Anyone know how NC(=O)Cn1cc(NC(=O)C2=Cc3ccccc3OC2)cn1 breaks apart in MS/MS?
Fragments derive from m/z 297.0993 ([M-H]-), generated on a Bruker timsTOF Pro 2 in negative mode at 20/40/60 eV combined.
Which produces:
[103.056,0.06]
[130.042,0.07]
[131.050,1.00]
[165.042,0.13]
[209.072,0.11]
[210.071,0.02]
[236.083,0.03]
[254.094,0.09]
[297.100,0.50]
